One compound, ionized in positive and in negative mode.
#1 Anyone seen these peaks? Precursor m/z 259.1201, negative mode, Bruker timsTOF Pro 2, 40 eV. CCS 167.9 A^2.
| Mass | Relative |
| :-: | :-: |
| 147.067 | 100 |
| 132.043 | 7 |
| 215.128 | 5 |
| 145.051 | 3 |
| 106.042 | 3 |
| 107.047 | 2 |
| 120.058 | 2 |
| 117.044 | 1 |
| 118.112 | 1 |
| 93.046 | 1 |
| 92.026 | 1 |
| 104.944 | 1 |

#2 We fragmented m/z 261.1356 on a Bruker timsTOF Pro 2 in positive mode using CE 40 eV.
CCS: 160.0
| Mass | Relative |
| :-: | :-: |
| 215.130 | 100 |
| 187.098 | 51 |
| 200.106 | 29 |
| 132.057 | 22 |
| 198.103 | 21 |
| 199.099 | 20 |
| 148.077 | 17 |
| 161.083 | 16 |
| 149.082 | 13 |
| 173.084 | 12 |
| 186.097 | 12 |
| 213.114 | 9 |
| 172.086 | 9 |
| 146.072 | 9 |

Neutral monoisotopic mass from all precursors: 260.1274 from 259.1201 as [M-H]-; 260.1283 from 261.1356 as [M+H]+.
Formula: C13H16N4O2
Fragments: from the [M+H]+ precursor, 215.130 C12H15N4+, 199.099 C11H11N4+, 198.103 C12H12N3+, 187.098 C10H11N4+, 132.057 C7H6N3+
Smiles: Cc1cc2c(N3CCC(C)(C(=O)O)C3)nccn2n1
